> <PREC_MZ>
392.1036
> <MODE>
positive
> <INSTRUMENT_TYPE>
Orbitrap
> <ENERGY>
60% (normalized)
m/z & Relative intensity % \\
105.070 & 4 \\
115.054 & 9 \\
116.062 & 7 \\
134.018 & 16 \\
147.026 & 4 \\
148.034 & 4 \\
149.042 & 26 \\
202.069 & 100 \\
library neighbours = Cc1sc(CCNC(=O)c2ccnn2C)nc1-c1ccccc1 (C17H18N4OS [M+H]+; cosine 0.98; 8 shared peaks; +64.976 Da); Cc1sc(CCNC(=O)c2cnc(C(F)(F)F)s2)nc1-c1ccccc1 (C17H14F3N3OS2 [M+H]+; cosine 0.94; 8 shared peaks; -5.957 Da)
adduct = [M+H]+
candidate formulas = C9H20ClF5N5O2P (0.0 ppm), C11H12F3N9O4 (-0.3 ppm), C19H16F3N3OS (-0.8 ppm), C24H13N3O3 (+1.6 ppm), C14H19F5NO4P (-2.2 ppm); 80 CHNOPSFCl formulas within 5 ppm
formula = C19H16F3N3OS
precursor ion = C19H17F3N3OS+
fragments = 202.069 C12H12NS+
rdbe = 12
smiles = Cc1sc(CCNC(=O)c2ccc(C(F)(F)F)nc2)nc1-c1ccccc1
